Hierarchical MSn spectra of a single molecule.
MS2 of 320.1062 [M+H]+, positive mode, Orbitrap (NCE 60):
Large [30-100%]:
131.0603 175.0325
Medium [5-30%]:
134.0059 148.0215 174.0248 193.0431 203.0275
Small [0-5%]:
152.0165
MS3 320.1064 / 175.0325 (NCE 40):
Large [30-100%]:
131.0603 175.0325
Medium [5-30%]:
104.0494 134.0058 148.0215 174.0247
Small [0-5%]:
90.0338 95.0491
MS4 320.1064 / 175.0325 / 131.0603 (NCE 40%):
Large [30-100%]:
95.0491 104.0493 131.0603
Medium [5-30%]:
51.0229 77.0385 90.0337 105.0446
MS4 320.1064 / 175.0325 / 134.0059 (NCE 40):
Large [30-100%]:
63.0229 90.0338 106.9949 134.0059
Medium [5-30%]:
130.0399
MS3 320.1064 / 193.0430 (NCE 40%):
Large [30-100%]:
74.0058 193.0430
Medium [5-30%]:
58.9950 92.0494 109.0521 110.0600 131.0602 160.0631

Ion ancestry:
C15H18N3O3S+, minus C6H11NO3 gives C9H7N2S+, minus CS gives C8H7N2+
C15H18N3O3S+, minus C6H11NO3 gives C9H7N2S+, minus C2H3N gives C7H4NS+
formula: C15H17N3O3S
smiles: O=C(NCC1COCCO1)c1cccc(Nc2nccs2)c1
